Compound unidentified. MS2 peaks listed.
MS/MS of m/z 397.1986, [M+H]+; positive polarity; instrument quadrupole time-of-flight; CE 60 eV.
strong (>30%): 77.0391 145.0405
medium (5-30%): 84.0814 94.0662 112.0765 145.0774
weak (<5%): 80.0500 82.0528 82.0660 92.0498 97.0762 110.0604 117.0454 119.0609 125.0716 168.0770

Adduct [M+H]+ -> M = 397.1986 - 1.0073 = 396.1913 Da
Accurate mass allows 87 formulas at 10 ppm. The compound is C20H24N6O3 (+0.8 ppm, 12 rings plus double bonds).
Consistent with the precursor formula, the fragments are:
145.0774 C9H9N2+, loss of C11H16N4O3
145.0405 C8H5N2O+, loss of C12H20N4O2
125.0716 C6H9N2O+, loss of C14H16N4O2
112.0765 C6H10NO+, loss of C14H15N5O2
110.0604 C6H8NO+, loss of C14H17N5O2
94.0662 C6H8N+, loss of C14H17N5O3
84.0814 C5H10N+, loss of C15H15N5O3; tetrahydropyridinium (piperidine type)
82.0660 C5H8N+, loss of C15H17N5O3
77.0391 C6H5+, loss of C14H20N6O3; phenyl
Annotation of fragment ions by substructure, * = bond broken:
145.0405 *c1nc(-c2ccccc2)no1
125.0716 *CCCc1nc(C)no1
112.0765 *C(=O)N1CCC(*)CC1
110.0604 *C(=O)N1CCC(*)CC1
ID: Cc1noc(CCCNC(=O)N2CCC(c3nc(-c4ccccc4)no3)CC2)n1  FORMULA: C20H24N6O3
